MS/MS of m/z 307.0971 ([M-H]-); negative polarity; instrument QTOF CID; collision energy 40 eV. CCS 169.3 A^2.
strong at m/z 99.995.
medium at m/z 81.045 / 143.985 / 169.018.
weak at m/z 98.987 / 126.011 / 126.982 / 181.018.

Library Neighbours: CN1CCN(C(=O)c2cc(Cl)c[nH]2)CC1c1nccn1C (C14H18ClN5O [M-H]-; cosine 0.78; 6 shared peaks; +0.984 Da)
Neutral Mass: 308.1040
Formula: C14H17ClN4O2
Precursor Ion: C14H16ClN4O2-
Fragments: 169.018 C7H6ClN2O-; 99.995 C4H3ClN-; 81.045 C4H5N2-
Smiles: C(C1CN(C(=O)c2cc(Cl)c[nH]2)CCO1)n1cc(C)cn1
